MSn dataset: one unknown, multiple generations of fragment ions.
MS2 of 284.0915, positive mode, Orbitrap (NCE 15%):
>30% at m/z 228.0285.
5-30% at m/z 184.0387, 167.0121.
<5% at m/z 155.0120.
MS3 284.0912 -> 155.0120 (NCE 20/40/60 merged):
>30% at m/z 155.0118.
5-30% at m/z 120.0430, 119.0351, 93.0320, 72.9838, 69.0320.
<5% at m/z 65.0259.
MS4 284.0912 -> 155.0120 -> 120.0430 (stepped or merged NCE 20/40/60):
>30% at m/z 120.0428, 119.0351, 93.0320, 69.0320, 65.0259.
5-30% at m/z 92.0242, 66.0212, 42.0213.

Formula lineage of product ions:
C11H15ClN5O2+ -(C6H11NO2)-> C5H4ClN4+ -(Cl)-> C5H4N4+
Adduct	[M+H]+
Formula	C11H14ClN5O2
Smiles	CC(C)(C)OC(=O)NCc1nnc2ccc(Cl)nn12
